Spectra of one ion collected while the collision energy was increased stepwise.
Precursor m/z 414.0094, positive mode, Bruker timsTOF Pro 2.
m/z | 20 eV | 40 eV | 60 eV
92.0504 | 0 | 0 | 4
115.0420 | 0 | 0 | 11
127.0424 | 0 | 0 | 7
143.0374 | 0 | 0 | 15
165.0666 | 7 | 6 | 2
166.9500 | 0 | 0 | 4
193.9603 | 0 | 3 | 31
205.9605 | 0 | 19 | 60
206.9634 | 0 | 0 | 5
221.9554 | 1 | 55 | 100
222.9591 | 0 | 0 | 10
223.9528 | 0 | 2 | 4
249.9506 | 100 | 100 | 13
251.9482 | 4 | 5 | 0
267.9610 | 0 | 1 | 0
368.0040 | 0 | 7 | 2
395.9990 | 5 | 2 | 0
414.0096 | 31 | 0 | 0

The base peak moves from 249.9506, C10H5BrNO2+, at the lowest energy to 221.9554, C9H5BrNO+, at the highest.
ADDUCT	[M+H]+
FORMULA	C18H12BrN3O4
SMILES	n1(C)c(=O)oc2cc(NC(=O)c3c(O)cnc4c(Br)cccc34)ccc21
